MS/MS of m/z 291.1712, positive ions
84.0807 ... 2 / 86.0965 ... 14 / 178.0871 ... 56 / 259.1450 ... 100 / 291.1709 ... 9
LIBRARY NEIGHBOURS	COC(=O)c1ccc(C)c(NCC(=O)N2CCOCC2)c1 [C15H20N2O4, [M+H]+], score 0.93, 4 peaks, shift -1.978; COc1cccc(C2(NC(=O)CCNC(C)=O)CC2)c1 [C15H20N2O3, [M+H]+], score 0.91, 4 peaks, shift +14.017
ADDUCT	[M+H]+
FORMULA	C16H22N2O3
PRECURSOR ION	C16H23N2O3+
NEUTRAL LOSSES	CH4O (methanol) to 259.1450
DIAGNOSTIC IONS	84.0807 = tetrahydropyridinium (piperidine type)
SMILES	COC(=O)c1ccc(C)c(NCC(=O)N2CCCCC2)c1
INSTRUMENT	Bruker timsTOF Pro 2
COLLISION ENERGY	20 eV
CCS	170.3
